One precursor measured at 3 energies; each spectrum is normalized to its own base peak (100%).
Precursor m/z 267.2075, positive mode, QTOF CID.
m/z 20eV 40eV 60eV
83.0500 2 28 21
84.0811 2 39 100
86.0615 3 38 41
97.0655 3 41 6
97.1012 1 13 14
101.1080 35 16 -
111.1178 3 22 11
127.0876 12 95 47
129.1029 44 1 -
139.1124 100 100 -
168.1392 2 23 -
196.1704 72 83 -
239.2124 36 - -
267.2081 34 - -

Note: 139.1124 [C9H15O+] is the top peak at low CE, replaced by 84.0811 [C5H10N+] once the energy is high.
ADDUCT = [M+H-H2O]+
FORMULA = C15H28N2O3
NAME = 4-(3-hydroxy-3-propylhexanoyl)-3-methyl-1,4-diazepan-2-one
SMILES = C(CC)C(O)(CCC)CC(=O)N1CCCNC(=O)C1C
